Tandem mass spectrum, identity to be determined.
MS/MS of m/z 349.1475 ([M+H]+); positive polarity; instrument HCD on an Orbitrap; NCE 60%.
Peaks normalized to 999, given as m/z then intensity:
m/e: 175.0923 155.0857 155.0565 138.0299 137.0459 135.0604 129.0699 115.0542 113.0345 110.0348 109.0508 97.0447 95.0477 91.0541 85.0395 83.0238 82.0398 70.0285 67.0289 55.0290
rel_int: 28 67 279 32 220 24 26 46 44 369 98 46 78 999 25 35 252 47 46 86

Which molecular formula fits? C17H18F2N4O2. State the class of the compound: Pyrimidines and pyrimidine derivatives. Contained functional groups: amide, aniline nitrogen, benzene ring, pyrimidine. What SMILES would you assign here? O=C(NO)c1cnc(NC2(c3ccccc3)CCC(F)(F)CC2)nc1.
